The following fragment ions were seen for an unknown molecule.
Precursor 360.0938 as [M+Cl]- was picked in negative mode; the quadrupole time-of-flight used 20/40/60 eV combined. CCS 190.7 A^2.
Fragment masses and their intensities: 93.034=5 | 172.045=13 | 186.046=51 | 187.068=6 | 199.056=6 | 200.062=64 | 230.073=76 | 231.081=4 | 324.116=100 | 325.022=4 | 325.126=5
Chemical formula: C18H16FN3O2. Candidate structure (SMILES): O=C(NCCOc1ccccc1)c1c[nH]nc1-c1ccc(F)cc1. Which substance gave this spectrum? 3-(4-fluorophenyl)-N-(2-phenoxyethyl)-1H-pyrazole-4-carboxamide.
